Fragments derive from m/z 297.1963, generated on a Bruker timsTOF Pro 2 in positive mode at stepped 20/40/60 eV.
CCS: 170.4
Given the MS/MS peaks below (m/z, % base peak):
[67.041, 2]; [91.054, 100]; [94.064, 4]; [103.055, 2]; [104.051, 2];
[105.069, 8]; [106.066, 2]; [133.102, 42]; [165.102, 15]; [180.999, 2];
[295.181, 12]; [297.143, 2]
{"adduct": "[M+H]+", "formula": "C19H24N2O", "smiles": "CC(C)C(c1ccccc1)N(C)CC(=O)Nc1ccccc1", "name": "2-[methyl(2-methyl-1-phenylpropyl)amino]-N-phenylacetamide"}
